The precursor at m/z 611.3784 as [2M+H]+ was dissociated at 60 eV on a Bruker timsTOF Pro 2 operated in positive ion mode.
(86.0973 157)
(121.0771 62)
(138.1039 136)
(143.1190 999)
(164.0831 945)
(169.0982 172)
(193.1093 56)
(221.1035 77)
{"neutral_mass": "305.1852", "formula": "C15H23N5O2", "fragments": "169.0982 C8H13N2O2+; 164.0831 C8H10N3O+; 143.1190 C7H15N2O+", "groups": "amide, urea, piperidine, imidazole", "smiles": "O=C(NCC(=O)N1CCCCC1)NC1CCc2[nH]cnc2C1", "name": "1-[2-oxo-2-(piperidin-1-yl)ethyl]-3-(4,5,6,7-tetrahydro-1H-1,3-benzodiazol-5-yl)urea"}
